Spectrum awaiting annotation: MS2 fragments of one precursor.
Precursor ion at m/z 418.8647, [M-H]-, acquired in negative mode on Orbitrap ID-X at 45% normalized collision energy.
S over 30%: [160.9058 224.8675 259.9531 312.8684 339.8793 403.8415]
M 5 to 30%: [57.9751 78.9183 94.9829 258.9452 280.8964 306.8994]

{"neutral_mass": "419.8730", "precursor_ion": "C12H8BrN2O2S4-", "fragments": "403.8415 C11H5BrN2O2S4-, 259.9531 C11H4N2S3-, 224.8675 C4H2BrO2S2-, 160.9058 C4H2BrS-, 78.9183 Br-", "neutral_losses": "CH3 (a methyl radical) to 403.8415", "diagnostic_ions": "78.9183 = bromide", "formula": "C12H9BrN2O2S4", "rdbe": "9", "groups": "aniline nitrogen, sulfonamide, thioether, benzene ring, thiophene, thiazole, aryl bromide", "smiles": "CSc1nc2ccc(NS(=O)(=O)c3ccc(Br)s3)cc2s1", "name": "Cyto6H6"}
